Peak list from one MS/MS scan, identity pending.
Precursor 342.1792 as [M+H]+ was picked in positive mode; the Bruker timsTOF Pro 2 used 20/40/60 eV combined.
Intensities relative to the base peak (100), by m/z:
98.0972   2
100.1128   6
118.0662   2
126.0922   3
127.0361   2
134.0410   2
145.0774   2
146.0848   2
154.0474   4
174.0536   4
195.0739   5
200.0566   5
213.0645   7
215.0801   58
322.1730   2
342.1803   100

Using [M+H]+, the arithmetic 342.1792 - 1.0073 gives 341.1719 Da for M.
41 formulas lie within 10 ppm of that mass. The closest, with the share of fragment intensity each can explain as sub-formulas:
C12H28FN5OS2 0.0 ppm, 94%
C17H22F3N3O +1.3 ppm, 95%
C14H23N5O5 +5.9 ppm, 88%
Formula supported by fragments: C17H22F3N3O, +1.3 ppm, RDBE 7.
Explaining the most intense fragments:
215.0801 C10H10F3N2+, loss of C7H13NO
213.0645 C10H8F3N2+, loss of C7H15NO
200.0566 C9H7F3N2+, loss of C8H16NO
174.0536 C8H7F3N+, loss of C9H16N2O
100.1128 C6H14N+, loss of C11H9F3N2O
Annotation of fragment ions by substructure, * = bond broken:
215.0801 *C1CCc2nc(C)nc(C(F)(F)F)c2C1
213.0645 *C1CCc2nc(C)nc(C(F)(F)F)c2C1
200.0566 *c1nc2c(c(C(F)(F)F)n1)CC(*)CC2
100.1128 *N1C(C)CCC1C
Candidate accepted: Cc1nc2c(c(C(F)(F)F)n1)CC(C(=O)N1C(C)CCC1C)CC2, C17H22F3N3O.
Stereochemistry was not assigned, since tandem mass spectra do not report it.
